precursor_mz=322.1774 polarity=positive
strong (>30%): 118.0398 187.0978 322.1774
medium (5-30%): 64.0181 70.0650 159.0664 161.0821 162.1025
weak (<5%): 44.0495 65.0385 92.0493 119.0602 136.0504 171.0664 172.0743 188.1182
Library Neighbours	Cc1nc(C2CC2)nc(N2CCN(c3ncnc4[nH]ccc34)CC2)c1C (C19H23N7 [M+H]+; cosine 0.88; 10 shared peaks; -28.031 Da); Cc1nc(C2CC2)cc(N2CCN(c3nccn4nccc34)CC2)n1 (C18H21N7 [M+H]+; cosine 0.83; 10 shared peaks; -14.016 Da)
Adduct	[M+H]+
Neutral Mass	321.1702
Formula	C17H19N7
Precursor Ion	C17H20N7+
Smiles	c1nc2c(c(N3CCN(c4ncnc5[nH]ccc45)CC3)n1)CCC2
Instrument	Orbitrap ID-X, MSn scans merged into one pseudo-MS2
Collision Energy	stepped or merged NCE 20/40/45/60
